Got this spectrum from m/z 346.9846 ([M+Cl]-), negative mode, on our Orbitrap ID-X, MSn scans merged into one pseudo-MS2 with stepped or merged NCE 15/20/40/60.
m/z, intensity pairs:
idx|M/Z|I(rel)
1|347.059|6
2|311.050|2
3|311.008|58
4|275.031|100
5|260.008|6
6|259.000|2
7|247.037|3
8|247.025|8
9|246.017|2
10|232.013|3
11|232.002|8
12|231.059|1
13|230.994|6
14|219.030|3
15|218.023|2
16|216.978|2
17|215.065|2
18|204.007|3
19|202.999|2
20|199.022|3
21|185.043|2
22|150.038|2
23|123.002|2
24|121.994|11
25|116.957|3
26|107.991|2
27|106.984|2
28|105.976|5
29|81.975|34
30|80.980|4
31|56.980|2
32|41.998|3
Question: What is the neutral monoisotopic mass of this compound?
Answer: 312.0158
Question: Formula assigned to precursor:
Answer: C13H13Cl2N2OS2-
Question: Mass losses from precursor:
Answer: ClH (hydrogen chloride) to 311.008
Question: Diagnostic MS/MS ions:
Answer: 41.998 = cyanate
Question: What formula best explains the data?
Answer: C13H13ClN2OS2
Question: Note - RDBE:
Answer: 8
Question: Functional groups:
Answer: amide, thiophene, aryl chloride
Question: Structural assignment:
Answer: CCc1c(C(=O)NN=Cc2ccc(Cl)s2)csc1C
Question: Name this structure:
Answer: N'-[(5-chloro-2-thienyl)methylene]-4-ethyl-5-methyl-3-thiophenecarbohydrazide
